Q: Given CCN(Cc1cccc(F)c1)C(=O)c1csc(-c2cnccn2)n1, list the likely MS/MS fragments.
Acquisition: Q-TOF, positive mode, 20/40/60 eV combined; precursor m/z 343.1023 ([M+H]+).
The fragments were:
83.0294:9|109.0456:100 = C7H6F+|162.0124:2 = C7H4N3S+|190.0078:8 = C8H4N3OS+|272.0657:9|
343.1028:8 = C17H16FN4OS+
Collision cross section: 179.6
